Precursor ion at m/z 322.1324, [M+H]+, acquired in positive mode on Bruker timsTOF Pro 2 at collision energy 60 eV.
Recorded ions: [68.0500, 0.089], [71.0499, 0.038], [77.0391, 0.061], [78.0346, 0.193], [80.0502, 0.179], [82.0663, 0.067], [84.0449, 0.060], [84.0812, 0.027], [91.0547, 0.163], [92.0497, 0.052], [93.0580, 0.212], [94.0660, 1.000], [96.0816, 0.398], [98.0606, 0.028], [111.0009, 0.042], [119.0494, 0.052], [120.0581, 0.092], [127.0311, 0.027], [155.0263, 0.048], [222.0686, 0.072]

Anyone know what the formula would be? C16H20ClN3O2. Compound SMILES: COC1CC(c2ncc[nH]2)N(CCOc2ccccc2Cl)C1.
